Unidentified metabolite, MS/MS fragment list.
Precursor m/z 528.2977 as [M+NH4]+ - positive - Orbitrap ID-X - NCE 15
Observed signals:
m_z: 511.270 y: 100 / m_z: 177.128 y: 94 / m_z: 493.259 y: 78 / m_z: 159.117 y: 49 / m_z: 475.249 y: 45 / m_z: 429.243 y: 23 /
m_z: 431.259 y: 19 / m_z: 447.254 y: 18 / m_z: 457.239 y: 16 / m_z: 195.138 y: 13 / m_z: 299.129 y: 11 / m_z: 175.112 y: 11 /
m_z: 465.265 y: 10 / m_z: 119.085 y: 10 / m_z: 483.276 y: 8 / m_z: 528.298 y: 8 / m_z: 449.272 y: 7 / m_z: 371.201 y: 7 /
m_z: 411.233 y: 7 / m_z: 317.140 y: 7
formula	C30H38O7
class	Lipids and lipid-like molecules / Prenol lipids
smiles	C1C(C)C(CCC(C)=O)=CCC2C1OC(=O)C21CC2CC3C(=C)C(=O)OC3CC(C)C2(O)C=C1C(C)=O
reported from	Xanthium strumarium, Xanthium pungens
